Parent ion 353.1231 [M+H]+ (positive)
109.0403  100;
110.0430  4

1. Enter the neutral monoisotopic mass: 352.1147
2. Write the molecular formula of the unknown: C16H15F3N4O2
3. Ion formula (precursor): C16H16F3N4O2+
4. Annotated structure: c1(C(F)(F)F)cc(OC(C)C)ccc1-c1noc(-c2cc(C)[nH]n2)n1
5. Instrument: Bruker timsTOF Pro 2
6. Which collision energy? 40 eV
7. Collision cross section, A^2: 179.5
